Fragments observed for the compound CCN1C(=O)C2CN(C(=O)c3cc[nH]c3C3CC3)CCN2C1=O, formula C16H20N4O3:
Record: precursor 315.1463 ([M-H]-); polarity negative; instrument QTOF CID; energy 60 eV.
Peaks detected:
97.004 35 C3HN2O2-
106.066 583 C7H8N-
111.020 22 C4H3N2O2-
126.044 227 C5H6N2O2-
127.052 999 C5H7N2O2-
130.054 46 C8H6N2-
131.062 371 C8H7N2-
139.052 634 C6H7N2O2-
145.078 57 C9H9N2-
